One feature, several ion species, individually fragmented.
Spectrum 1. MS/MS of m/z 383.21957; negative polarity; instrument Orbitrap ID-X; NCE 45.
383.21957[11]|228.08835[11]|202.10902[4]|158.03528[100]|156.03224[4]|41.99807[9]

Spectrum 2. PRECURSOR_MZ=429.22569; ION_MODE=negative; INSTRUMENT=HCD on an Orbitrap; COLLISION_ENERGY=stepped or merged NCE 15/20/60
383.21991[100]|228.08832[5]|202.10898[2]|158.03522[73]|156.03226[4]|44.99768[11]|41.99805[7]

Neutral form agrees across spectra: 384.2268 from 383.21957 as [M-H]-, 384.2275 from 429.22569 as [M+HCOO]-.
- What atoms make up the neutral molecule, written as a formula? C20H28N6O2
- Fragment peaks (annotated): from the [M-H]- precursor, 228.08835 C11H10N5O-; 202.10902 C10H12N5-; 41.99807 CNO-
- Suggested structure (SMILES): n1c(N(C)C)ncn1-c1cccc(NC(=O)N2CCC(C3CCOCC3)C2)c1
